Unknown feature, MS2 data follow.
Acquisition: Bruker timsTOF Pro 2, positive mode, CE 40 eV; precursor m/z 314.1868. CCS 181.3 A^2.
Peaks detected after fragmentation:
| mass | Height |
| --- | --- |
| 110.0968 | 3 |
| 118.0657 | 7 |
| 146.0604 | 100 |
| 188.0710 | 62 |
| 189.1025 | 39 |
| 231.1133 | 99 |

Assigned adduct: [M+H]+. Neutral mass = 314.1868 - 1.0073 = 313.1795 Da.
Searched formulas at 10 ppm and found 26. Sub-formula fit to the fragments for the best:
C10H25ClFN7O +0.7 ppm, 52%
C9H25FN7O2P +1.2 ppm, 68%
C18H23N3O2 +1.6 ppm, 100%
C8H21F2N9O2 +2.9 ppm, 98%
C10H27N5O4S +3.7 ppm, 52%
Rather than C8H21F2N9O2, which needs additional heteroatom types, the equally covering C18H23N3O2 is selected (+1.6 ppm, RDBE 9).
Fragment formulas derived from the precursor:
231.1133 C13H15N2O2+, loss of C5H9N
189.1025 C11H13N2O+, loss of C7H11NO
188.0710 C11H10NO2+, loss of C7H14N2
146.0604 C9H8NO+, loss of C9H16N2O
118.0657 C8H8N+, loss of C10H16N2O2
Fragment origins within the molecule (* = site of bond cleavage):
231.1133 *CCNC(=O)c1ccc2c(c1)CCN2C(C)=O
189.1025 *CCNC(=O)c1ccc2c(c1)CCN2*
188.0710 *C(=O)c1ccc2c(c1)CCN2C(C)=O
118.0657 *c1ccc2c(c1)CCN2*
Everything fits 1-acetyl-N-[2-(1,2,3,6-tetrahydropyridin-1-yl)ethyl]-2,3-dihydro-1H-indole-5-carboxamide, C18H23N3O2, SMILES CC(=O)N1CCc2cc(C(=O)NCCN3CC=CCC3)ccc21.
